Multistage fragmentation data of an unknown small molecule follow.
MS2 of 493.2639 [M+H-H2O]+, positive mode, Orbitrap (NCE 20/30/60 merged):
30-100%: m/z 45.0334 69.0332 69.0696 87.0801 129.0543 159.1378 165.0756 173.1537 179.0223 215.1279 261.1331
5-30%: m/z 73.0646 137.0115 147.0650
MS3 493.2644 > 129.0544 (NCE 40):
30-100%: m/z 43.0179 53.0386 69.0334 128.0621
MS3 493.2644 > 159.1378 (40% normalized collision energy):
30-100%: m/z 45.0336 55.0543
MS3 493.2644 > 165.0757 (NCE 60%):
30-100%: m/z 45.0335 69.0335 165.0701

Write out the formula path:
C23H41O11+ -(C17H32O8)-> C6H9O3+
C23H41O11+ -(C14H22O9)-> C9H19O2+
C23H41O11+ -(C17H28O6)-> C6H13O5+
Provide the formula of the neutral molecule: C23H42O12
Inferred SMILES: CCC(C)C(O)C(=O)OC(C(=O)OC(C(=O)OCC(O)C(O)C(O)C(O)CO)C(C)CC)C(C)C
